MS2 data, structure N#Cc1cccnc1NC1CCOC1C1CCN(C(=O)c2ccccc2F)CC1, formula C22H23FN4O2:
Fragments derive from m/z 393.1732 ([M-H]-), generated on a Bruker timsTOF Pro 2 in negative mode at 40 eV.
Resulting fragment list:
[95.0307,5 <C6H4F-> / 116.0649,6 / 118.0412,71 <C6H4N3-> / 142.0407,4 <C8H4N3-> / 144.0547,5 <C8H6N3-> / 365.1432,7 <C20H18FN4O2-> / 393.1723,100 <C22H22FN4O2->]
CCS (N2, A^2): 197.8
